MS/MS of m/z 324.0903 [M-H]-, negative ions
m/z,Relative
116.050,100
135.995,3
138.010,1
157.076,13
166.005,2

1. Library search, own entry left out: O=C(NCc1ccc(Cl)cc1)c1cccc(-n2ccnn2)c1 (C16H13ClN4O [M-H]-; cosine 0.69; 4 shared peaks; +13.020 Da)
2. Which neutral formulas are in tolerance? C10H20ClN5O3S (+0.1 ppm), C9H17F5N3O2P (-0.9 ppm), C10H19F4NO4S (+1.5 ppm), C18H16ClN3O (-1.9 ppm), C14H17FN3O3P (-4.9 ppm); 26 CHNOPSFCl formulas within 5 ppm
3. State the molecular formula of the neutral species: C18H16ClN3O
4. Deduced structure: Cc1cc(C(=O)NCc2ccc(Cl)cc2)n(-c2ccccc2)n1
5. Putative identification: N-[(4-CHLOROPHENYL)METHYL]-3-METHYL-1-PHENYL-1H-PYRAZOLE-5-CARBOXAMIDE
6. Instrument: Orbitrap ID-X
7. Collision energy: 30% (normalized)
